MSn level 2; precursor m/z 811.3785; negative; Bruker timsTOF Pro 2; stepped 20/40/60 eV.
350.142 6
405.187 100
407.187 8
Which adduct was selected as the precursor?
[2M-H]-
Identify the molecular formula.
C21H30N2O4S
Equivalents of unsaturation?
8
